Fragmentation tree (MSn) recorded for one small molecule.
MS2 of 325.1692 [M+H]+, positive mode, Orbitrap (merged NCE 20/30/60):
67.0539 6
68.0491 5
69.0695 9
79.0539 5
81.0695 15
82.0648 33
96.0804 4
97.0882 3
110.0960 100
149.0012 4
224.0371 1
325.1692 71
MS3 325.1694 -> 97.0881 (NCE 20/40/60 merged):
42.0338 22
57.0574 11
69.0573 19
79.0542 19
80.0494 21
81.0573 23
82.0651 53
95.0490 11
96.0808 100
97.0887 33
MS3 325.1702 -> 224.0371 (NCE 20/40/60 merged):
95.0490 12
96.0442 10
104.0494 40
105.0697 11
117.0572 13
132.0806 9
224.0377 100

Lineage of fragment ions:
C15H25N4O2S+ -(C9H14N3O2S)-> C6H11N+
C15H25N4O2S+ -(C7H17)-> C8H8N4O2S+
Which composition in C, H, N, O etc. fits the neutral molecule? C15H24N4O2S. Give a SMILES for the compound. C1CCC1Cn1nccc1S(=O)(=O)NC1CCNC12CCC2.
